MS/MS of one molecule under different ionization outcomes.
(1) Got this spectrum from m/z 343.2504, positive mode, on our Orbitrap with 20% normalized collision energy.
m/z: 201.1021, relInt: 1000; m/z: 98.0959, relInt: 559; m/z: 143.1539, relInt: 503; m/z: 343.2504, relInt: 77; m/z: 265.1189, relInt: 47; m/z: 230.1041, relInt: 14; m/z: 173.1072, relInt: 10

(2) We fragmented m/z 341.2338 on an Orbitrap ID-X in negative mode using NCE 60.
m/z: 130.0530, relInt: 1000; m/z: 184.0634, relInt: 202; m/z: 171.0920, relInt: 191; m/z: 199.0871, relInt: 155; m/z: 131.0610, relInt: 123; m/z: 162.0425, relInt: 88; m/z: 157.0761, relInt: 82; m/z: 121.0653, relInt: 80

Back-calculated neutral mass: 342.2431 from 343.2504 as [M+H]+, 342.2411 from 341.2338 as [M-H]-.
What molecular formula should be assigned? C20H30N4O
Formula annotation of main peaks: from the [M+H]+ precursor, 201.1021 C12H13N2O+; 143.1539 C8H19N2+; 98.0959 C6H12N+
Proposed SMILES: CN(C)CC1CCN(C(=O)C(C)(C)Cc2nc3ccccc3[nH]2)CC1
